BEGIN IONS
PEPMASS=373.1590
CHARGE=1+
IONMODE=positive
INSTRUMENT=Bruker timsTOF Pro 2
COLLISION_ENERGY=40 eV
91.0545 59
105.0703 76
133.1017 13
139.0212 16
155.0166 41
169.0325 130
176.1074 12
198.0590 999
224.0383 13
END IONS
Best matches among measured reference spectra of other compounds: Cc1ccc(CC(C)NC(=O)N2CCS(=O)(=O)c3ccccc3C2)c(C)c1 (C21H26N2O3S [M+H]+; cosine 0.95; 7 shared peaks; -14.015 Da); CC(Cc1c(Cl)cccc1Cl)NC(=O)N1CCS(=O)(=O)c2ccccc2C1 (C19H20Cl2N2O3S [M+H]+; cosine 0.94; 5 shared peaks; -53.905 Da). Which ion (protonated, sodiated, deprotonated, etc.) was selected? [M+H]+. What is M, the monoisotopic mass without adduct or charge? 372.1508. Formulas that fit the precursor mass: C15H27F3N2OS2 (+0.1 ppm), C20H24N2O3S (+2.6 ppm), C15H30FO5PS (-4.9 ppm), C12H21ClN10O2 (-5.4 ppm), C14H27Cl2FN4O2 (+5.9 ppm); 93 CHNOPSFCl formulas within 10 ppm. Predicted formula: C20H24N2O3S. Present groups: sulfone; urea; benzene ring. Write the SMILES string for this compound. c1ccc(CC(C)NC(=O)N2CCS(=O)(=O)c3ccccc3C2)c(C)c1. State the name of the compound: N-[1-(2-methylphenyl)propan-2-yl]-1,1-dioxo-2,3,4,5-tetrahydro-1lambda6,4-benzothiazepine-4-carboxamide.
